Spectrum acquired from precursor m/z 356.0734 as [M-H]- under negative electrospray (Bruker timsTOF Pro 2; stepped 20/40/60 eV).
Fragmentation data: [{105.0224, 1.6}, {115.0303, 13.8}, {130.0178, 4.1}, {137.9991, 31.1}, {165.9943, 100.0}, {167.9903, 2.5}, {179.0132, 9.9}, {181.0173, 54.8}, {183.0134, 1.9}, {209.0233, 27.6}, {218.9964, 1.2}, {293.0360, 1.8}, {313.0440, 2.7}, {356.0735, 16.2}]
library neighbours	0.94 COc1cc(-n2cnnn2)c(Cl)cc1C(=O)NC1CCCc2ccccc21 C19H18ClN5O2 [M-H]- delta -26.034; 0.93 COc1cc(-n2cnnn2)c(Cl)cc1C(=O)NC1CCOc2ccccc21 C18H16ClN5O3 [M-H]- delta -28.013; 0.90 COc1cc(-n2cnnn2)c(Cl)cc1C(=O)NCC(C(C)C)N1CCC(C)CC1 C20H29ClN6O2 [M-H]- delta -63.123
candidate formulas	C14H14ClF2N5O2 (+0.7 ppm), C13H22F2NO2PS2 (+2.6 ppm), C13H19Cl2F2N3O2 (-4.4 ppm), C13H18ClF2NO6 (+4.5 ppm), C15H17FNO6P (+8.2 ppm); 108 CHNOPSFCl formulas within 10 ppm
formula	C14H14ClF2N5O2
precursor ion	C14H13ClF2N5O2-
fragments	209.0233 C8H6ClN4O-, 179.0132 C7H4ClN4-
rdbe	9
groups	amide; methoxy; benzene ring; aryl chloride
smiles	n1ncn(-c2cc(OC)c(C(=O)NC3CCCC3(F)F)cc2Cl)n1
